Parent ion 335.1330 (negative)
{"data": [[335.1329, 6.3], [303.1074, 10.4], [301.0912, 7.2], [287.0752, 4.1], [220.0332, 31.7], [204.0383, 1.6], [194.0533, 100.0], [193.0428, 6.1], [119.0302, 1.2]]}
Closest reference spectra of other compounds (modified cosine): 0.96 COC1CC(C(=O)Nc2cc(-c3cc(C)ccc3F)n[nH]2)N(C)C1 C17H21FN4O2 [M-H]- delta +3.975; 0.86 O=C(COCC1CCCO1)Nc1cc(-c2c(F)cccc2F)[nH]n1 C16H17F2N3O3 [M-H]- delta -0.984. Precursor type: [M-H]-. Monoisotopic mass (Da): 336.1398. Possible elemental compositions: C10H24Cl2F2N6 (-1.4 ppm), C16H18F2N4O2 (+1.5 ppm), C16H27ClFO2P (-5.5 ppm), C11H24F3N2O4P (-6.8 ppm); 56 CHNOPSFCl formulas within 10 ppm. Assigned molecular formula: C16H18F2N4O2. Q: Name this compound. (2S,4S)-N-[3-(2,3-difluorophenyl)-1H-pyrazol-5-yl]-4-methoxy-1-methylpyrrolidine-2-carboxamide. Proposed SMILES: COC1CC(C(=O)Nc2cc(-c3cccc(F)c3F)n[nH]2)N(C)C1. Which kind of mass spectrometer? Bruker timsTOF Pro 2. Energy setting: 40 eV. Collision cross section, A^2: 181.7.
